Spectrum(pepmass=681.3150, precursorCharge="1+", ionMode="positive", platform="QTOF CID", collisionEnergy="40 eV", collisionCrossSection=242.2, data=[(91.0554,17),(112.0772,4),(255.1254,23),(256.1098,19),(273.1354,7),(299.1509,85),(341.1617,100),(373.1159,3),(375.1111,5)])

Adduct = [2M+H]+
Neutral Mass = 340.1535
Formula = C18H20N4O3
Diagnostic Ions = 91.0554 = benzyl/tropylium
Smiles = CC1CC(=O)NCCN1C(=O)c1ccc(=O)n(Cc2ccccc2)n1
